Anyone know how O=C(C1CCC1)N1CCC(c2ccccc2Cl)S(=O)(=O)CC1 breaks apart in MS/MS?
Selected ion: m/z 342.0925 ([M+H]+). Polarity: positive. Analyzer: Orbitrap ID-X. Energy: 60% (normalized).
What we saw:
mz <- c(42.034, 55.054, 56.049, 104.016, 115.054, 116.062, 151.031)
intensity <- c(9, 100, 6, 13, 9, 13, 18)
